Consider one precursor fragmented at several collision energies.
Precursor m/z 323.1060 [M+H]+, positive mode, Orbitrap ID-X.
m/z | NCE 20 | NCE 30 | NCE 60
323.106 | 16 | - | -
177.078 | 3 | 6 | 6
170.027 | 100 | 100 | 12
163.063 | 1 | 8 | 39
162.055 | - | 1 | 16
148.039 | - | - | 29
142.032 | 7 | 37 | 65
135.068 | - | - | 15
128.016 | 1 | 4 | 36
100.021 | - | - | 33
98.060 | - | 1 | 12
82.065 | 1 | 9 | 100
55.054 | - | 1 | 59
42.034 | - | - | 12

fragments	170.027 C7H8NO2S+, 163.063 C9H9NO2+, 162.055 C9H8NO2+, 148.039 C8H6NO2+, 142.032 C6H8NOS+, 135.068 C8H9NO+, 128.016 C5H6NOS+, 100.021 C4H6NS+
formula	C15H18N2O4S
smiles	COc1ccc(NC(=O)CSc2nc(C)c(C)o2)cc1OC
name	N-(3,4-dimethoxyphenyl)-2-[(4,5-dimethyl-1,3-oxazol-2-yl)sulfanyl]acetamide
